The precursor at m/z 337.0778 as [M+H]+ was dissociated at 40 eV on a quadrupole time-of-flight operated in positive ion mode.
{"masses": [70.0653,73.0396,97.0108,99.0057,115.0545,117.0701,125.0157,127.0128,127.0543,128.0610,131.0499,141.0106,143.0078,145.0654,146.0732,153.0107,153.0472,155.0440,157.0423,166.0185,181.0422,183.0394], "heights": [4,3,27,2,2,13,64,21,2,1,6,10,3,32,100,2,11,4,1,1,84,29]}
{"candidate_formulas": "C16H17ClN2O2S (+1.8 ppm), C13H16Cl2F2N4 (-4.4 ppm), C7H13F4N6O3P (-5.2 ppm), C11H19F3O4S2 (+8.4 ppm), C15H14FN2O4P (+8.9 ppm); 109 CHNOPSFCl formulas within 10 ppm", "formula": "C16H17ClN2O2S", "smiles": "O=C(NCc1ccsc1)NC1CCCOc2cc(Cl)ccc21"}
